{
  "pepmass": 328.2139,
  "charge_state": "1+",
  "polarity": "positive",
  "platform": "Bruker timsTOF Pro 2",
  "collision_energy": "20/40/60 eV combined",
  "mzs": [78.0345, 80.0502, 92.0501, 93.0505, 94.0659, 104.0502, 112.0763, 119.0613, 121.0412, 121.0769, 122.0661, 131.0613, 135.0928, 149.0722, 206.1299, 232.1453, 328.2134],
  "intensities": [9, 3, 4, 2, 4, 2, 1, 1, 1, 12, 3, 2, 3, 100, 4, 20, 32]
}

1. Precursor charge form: [M+H]+
2. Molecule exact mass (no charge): 327.2059
3. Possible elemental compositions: C15H26FN5O2 (-1.3 ppm), C18H25N5O (+2.2 ppm), C10H29N7O3S (+4.2 ppm), C14H31ClFN3O2 (-6.9 ppm), C11H30N5O4P (+9.4 ppm); 17 CHNOPSFCl formulas within 10 ppm
4. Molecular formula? C18H25N5O
5. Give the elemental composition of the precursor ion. C18H26N5O+
6. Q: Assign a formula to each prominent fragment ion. 232.1453 C13H18N3O+; 206.1299 C11H16N3O+; 149.0722 C8H9N2O+; 135.0928 C8H11N2+; 121.0769 C7H9N2+; 94.0659 C6H8N+; 92.0501 C6H6N+; 78.0345 C5H4N+
7. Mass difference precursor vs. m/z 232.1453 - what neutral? C5H8N2
8. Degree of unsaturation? 9
9. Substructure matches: amide; pyridine; pyrrolidine; pyrazole
10. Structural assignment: Cc1cc(C)n(CC2CCCN2C(=O)c2cccnc2N(C)C)n1
11. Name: 3-{2-[(3,5-dimethyl-1H-pyrazol-1-yl)methyl]pyrrolidine-1-carbonyl}-N,N-dimethylpyridin-2-amine
